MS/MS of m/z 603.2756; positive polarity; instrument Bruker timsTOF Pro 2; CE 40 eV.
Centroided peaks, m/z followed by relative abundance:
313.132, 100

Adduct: [2M+Na]+
Formula: C16H19FN2O2
Fragments: 313.132 C16H19FN2NaO2+
